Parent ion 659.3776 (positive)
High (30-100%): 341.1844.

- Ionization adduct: [2M+Na]+
- Write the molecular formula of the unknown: C18H26N2O3
- Product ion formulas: 341.1844 C18H26N2NaO3+
- Instrument: Bruker timsTOF Pro 2
- CE: 20/40/60 eV combined
- Collision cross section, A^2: 247.8
